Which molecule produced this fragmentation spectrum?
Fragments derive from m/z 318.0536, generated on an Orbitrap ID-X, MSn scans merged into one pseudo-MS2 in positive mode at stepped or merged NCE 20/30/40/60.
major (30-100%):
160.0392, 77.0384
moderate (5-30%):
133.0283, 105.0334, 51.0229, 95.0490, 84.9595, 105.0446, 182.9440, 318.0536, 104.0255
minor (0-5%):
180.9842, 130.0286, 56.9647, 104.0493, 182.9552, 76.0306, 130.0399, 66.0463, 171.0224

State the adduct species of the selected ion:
[M+H]+
Elemental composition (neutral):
C14H11N3O4S
Structural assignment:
O=C1c2ccccc2C(=O)N1CSCc1cc(=O)[nH]c(=O)[nH]1
